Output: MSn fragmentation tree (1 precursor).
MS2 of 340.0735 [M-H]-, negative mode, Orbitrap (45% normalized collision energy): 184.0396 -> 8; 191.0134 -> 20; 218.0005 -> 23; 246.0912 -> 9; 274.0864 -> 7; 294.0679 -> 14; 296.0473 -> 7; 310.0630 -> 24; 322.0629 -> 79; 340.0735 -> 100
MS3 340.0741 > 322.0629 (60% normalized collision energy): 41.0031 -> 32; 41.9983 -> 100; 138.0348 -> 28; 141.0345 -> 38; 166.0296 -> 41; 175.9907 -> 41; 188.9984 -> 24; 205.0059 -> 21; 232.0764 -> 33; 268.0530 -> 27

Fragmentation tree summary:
C19H15ClNO3- -(H2O)-> C19H13ClNO2-
Formula: C19H16ClNO3
Smiles: Cc1cccc(C(=O)Nc2ccc(-c3ccc(CO)o3)c(Cl)c2)c1
